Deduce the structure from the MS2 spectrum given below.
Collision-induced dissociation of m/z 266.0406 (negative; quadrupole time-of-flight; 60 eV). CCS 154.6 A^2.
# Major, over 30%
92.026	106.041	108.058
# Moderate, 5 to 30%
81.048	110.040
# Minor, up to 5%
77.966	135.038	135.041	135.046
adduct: [M-H]-
fragments: 106.041 C5H4N3-, 92.026 C4H2N3-, 77.966 NO2S-
formula: C11H10FN3O2S
smiles: Cc1ccnc(NS(=O)(=O)c2ccc(F)cc2)n1
